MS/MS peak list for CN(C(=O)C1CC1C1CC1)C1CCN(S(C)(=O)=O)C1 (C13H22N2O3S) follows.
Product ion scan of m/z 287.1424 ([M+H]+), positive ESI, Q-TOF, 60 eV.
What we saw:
m/z         norm. int.
68.050      10
70.065      21
77.039      75
79.054      100
81.070      57
94.065      7
96.082      22
97.052      8
110.061     12
123.070     17
124.076     13
164.107     12
CCS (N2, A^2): 167.8
